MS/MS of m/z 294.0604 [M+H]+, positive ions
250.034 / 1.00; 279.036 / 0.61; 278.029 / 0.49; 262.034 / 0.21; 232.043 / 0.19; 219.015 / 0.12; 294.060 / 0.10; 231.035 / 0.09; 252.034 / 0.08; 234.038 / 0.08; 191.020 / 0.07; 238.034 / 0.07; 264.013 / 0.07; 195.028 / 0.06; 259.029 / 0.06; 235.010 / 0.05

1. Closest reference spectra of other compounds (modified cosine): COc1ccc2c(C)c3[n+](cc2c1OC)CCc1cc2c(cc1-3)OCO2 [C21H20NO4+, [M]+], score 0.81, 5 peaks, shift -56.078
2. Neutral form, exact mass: 293.0522
3. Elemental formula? C14H12FNO3S
4. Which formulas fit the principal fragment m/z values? 279.036 C13H10FNO3S+; 278.029 C13H9FNO3S+; 262.034 C13H9FNO2S+; 250.034 C12H9FNO2S+; 232.043 C12H10NO2S+
5. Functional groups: ester; methoxy; benzene ring; thiazole; aryl fluoride
6. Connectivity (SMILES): COC(=O)c1cnc(C=Cc2ccc(OC)c(F)c2)s1
7. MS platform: Bruker timsTOF Pro 2
8. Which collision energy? 40 eV
9. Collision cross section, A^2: 167.6
